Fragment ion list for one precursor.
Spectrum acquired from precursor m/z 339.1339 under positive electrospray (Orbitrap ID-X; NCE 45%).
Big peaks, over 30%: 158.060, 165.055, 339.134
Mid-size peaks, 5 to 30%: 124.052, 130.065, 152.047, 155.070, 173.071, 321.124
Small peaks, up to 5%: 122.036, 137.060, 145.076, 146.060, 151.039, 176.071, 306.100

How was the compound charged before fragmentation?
[M+H]+
Based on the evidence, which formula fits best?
C19H18N2O4
Q: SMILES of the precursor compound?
COc1cc(OC)cc(C(=O)NCc2ccc(-c3ccoc3)nc2)c1
